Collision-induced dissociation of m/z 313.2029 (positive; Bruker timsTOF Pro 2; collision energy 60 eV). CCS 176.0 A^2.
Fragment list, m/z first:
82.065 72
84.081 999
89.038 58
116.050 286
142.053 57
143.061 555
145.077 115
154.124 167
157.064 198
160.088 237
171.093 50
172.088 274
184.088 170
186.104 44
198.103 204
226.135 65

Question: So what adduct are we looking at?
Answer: [M+H]+
Question: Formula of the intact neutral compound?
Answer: C18H24N4O
Question: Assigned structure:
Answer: Cc1cccc2c(N3CCCC(NC(=O)C(C)C)C3)ncnc12
